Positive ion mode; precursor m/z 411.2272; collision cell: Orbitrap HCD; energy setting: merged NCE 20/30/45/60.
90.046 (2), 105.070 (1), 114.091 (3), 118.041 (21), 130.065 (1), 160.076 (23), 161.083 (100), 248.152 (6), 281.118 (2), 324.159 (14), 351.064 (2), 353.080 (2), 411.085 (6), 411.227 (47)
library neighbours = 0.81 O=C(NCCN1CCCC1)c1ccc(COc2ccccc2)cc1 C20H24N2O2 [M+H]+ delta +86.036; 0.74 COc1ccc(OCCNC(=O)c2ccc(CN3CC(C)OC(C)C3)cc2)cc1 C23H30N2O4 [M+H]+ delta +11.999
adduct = [M+H]+
candidate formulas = C24H30N2O4 (-1.5 ppm), C24H36ClFS (-2.7 ppm), C19H33F3N2O2S (-3.8 ppm); 37 CHNOPSFCl formulas within 5 ppm
formula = C24H30N2O4
neutral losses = C4H9NO (morpholine) to 324.159
rdbe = 11
smiles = CC1(C)Cc2cccc(OCc3ccc(C(=O)NCCN4CCOCC4)cc3)c2O1
